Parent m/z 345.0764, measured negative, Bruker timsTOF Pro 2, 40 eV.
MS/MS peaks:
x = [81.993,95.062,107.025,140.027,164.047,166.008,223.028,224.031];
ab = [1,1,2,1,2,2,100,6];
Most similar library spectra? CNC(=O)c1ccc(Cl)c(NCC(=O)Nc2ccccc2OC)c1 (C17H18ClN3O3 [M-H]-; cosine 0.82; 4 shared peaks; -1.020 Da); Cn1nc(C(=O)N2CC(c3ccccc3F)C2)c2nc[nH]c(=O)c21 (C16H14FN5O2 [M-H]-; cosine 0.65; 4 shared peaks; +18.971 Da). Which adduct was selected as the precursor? [M-H]-. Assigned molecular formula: C16H15ClN4O3. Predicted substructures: amide; nitrile; benzene ring; pyrimidine; aryl chloride. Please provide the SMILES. N#Cc1cn(CC)c(=O)n(CC(=O)Nc2ccc(C)cc2Cl)c1=O.
